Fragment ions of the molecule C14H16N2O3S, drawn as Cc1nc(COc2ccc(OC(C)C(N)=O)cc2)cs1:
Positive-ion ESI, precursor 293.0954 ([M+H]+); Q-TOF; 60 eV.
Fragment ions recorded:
204.0478 (7), 163.0227 (2), 150.0368 (2), 147.0449 (12), 131.0498 (3), 123.0268 (2), 112.0222 (35), 91.0551 (6), 70.9958 (100)
